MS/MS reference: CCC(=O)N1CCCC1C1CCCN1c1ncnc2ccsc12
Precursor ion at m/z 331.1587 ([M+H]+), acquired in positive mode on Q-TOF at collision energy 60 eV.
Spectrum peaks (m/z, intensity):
**+++, > 30 %** 124.1127 [C8H14N+] 135.0018 [C6H3N2S+] 164.0285 [C7H6N3S+]
**++, 5–30 %** 70.0653 [C4H8N+] 77.0387 [C6H5+] 79.0543 [C6H7+] 83.0732 [C5H9N+] 91.0546 [C7H7+] 96.0813 [C6H10N+] 136.0091 [C6H4N2S+] 137.0175 [C6H5N2S+] 150.0253 152.0282 [C6H6N3S+] 176.0282 [C8H6N3S+] 177.0351
Collision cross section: 172.0
